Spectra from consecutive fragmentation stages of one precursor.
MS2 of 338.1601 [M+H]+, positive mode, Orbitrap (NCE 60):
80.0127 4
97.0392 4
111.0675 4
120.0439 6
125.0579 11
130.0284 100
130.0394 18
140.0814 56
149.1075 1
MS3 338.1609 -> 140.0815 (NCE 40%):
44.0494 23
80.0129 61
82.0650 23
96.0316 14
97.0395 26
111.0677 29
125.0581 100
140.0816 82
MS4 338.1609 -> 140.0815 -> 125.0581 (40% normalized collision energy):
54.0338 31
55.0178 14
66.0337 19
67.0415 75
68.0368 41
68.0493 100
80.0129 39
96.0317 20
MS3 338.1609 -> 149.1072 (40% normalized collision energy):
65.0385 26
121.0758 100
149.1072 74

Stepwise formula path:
C18H20N5O2+ -(C12H10N2O)-> C6H10N3O+ -(CH3)-> C5H7N3O+
Write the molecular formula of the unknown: C18H19N5O2
Elucidated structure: CN(C)c1ccc(OC2CCN(C(=O)c3cccc(C#N)c3)C2)nn1
